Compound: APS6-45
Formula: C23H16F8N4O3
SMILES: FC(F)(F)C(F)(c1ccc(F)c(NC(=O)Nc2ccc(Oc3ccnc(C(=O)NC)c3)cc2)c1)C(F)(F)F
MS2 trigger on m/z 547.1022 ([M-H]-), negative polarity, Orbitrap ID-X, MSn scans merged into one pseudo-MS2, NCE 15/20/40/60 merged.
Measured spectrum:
30-100%: 278.0209 [C9H4F8N-]. 5-30%: 68.9956 [CF3-], 197.9968, 218.0029 [C9HF5N-], 238.0090 [C9H2F6N-], 258.0150 [C9H3F7N-], 547.1007 [C23H15F8N4O3-]. 0-5%: 50.0034, 140.9956, 168.0065, 186.9985, 527.0946 [C23H14F7N4O3-].
